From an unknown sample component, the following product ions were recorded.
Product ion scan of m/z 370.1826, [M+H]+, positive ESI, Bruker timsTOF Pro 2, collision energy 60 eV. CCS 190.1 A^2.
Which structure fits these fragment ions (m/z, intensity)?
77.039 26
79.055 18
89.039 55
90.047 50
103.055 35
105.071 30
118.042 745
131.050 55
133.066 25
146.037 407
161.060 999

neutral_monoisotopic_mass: 369.1740. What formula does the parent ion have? C22H25FNO3+. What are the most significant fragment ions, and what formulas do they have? 161.060 C10H9O2+, 146.037 C9H6O2+, 118.042 C8H6O+, 103.055 C8H7+, 90.047 C7H6+. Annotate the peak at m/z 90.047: C7H6+. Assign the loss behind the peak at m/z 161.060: C12H16FNO. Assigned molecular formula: C22H24FNO3. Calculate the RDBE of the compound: 11. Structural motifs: alcohol; methoxy; tertiary amine; benzene ring; pyrrolidine; furan; aryl fluoride. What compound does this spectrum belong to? {3-[(4-fluorophenyl)methyl]-1-[(5-methoxy-1-benzofuran-2-yl)methyl]pyrrolidin-3-yl}methanol. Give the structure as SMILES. C1CC(CO)(Cc2ccc(F)cc2)CN1Cc1cc2cc(OC)ccc2o1.
